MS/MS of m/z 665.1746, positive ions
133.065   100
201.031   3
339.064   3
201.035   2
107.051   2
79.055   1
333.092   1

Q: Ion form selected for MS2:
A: [2M+H]+
Q: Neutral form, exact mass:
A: 332.0831
Q: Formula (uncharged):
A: C16H16N2O4S
Q: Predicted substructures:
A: amide; sulfonamide; benzene ring
Q: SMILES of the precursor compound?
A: NS(=O)(=O)c1ccc(C(=O)NC2CCOc3ccccc32)cc1
Q: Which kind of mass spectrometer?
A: Bruker timsTOF Pro 2
Q: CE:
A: 40 eV
Q: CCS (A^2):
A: 252.1
